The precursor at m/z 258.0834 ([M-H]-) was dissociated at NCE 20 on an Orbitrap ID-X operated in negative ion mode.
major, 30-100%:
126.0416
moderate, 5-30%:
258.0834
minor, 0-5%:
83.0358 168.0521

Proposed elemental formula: C8H13N5O5
What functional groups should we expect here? alcohol
Proposed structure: Nc1nc(N)n(C2OC(CO)C(O)C2O)c(=O)n1
Proper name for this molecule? 6-Amino-5-azacytidine
